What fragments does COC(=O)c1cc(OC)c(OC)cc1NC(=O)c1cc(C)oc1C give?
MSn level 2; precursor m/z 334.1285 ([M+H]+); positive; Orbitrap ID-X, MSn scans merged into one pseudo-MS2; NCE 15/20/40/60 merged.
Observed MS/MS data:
43.018 : 59% <C2H3O+>
53.038 : 24% <C4H5+>
81.033 : 27% <C5H5O+>
95.049 : 3% <C6H7O+>
120.008 : 5% <C6H2NO2+>
123.044 : 100% <C7H7O2+>
135.031 : 3%
150.055 : 9% <C8H8NO2+>
206.045 : 27% <C10H8NO4+>
302.102 : 46% <C16H16NO5+>
334.128 : 2% <C17H20NO6+>
